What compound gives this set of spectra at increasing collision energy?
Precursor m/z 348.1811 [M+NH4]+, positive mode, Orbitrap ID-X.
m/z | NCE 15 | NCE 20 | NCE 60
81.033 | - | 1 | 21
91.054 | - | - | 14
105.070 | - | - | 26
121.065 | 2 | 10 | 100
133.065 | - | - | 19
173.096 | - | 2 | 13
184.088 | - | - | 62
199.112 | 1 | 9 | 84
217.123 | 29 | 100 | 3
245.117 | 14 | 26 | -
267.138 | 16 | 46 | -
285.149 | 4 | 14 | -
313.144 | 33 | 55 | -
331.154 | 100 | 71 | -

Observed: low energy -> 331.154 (C19H23O5+) base peak; high energy -> 121.065 (C8H9O+) base peak.
For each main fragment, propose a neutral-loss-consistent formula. 331.154 C19H23O5+, 313.144 C19H21O4+, 285.149 C18H21O3+, 267.138 C18H19O2+, 245.117 C15H17O3+, 217.123 C14H17O2+, 199.112 C14H15O+, 184.088 C13H12O+
Candidate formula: C19H22O5
Structure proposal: CC1=CC(=O)CC2C1(O)CCC(C)C21CC(c2ccoc2)OC1=O
What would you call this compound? 5'-(furan-3-yl)-4a-hydroxy-4,7-dimethylspiro[5,6,7,8a-tetrahydro-1H-naphthalene-8,3'-oxolane]-2,2'-dione
Known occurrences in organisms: Croton schiedeanus
